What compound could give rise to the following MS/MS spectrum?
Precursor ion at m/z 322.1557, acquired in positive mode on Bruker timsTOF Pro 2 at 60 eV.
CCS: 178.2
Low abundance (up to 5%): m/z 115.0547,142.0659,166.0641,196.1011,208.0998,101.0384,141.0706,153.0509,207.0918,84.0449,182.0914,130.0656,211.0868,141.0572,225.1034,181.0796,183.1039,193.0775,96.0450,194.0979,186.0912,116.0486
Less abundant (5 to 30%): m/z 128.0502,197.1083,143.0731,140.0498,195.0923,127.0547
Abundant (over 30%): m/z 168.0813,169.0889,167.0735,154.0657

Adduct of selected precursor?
[M+H]+
Fragment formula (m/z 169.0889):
C12H11N+
What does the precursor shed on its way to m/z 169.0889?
C7H9N2O2
Formula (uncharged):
C19H19N3O2
Rings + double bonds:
12
Identify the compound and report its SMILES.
Cc1cc(CN(C)C(=O)c2cc(C3CC3)nc3ccccc23)no1
